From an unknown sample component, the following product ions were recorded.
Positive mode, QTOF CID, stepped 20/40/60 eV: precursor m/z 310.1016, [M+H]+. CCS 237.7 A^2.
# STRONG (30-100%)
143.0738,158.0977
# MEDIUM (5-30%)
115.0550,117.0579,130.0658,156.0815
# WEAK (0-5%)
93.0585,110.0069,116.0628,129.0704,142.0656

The [M+H]+ assignment implies a neutral mass of 310.1016 - 1.0073 = 309.0943 Da.
47 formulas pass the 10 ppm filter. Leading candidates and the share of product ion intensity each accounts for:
C12H10F3N7 -2.1 ppm, 100%
C17H15N3OS +2.4 ppm, 100%
C13H15N3O6 -5.7 ppm, 100%
C9H11F4N7O -5.8 ppm, 100%
C10H12FN9S +7.4 ppm, 100%
In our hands C17H15N3OS and C12H10F3N7 covered the product ions equally; we went with C17H15N3OS (+2.4 ppm, RDBE 12).
Fragment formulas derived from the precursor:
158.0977 C11H12N+, loss of C6H4N2OS
156.0815 C11H10N+, loss of C6H6N2OS
143.0738 C10H9N+, loss of C7H7N2OS
130.0658 C9H8N+, loss of C8H8N2OS
117.0579 C8H7N+, loss of C9H9N2OS
115.0550 C9H7+, loss of C8H9N3OS
Structural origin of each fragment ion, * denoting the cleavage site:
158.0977 *CN1CC2(CC2)c2ccccc21
156.0815 *CN1CC2(CC2)c2ccccc21
143.0738 *N1CC2(CC2)c2ccccc21
115.0550 *c1ccccc1C1(*)CC1
Identity: 1'-{[3-(thiophen-2-yl)-1,2,4-oxadiazol-5-yl]methyl}-1',2'-dihydrospiro[cyclopropane-1,3'-indole], C17H15N3OS, structure c1csc(-c2noc(CN3CC4(CC4)c4ccccc43)n2)c1.
